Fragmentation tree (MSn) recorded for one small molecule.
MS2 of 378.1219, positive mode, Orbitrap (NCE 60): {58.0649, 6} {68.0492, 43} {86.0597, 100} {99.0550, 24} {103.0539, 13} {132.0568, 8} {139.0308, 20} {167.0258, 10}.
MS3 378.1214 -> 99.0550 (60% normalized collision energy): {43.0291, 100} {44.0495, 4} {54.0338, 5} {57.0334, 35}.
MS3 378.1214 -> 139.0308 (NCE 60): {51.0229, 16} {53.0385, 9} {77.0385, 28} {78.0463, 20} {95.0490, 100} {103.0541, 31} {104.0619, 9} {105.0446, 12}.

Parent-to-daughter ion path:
C18H21ClN3O4+ -(C14H14ClNO3)-> C4H7N2O+
C18H21ClN3O4+ -(C10H13N3O4)-> C8H8Cl+
Ionized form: [M+H]+. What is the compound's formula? C18H20ClN3O4. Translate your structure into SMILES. CCc1nnc(C2CC(O)CN2C(=O)C2COc3ccc(Cl)cc3C2)o1.
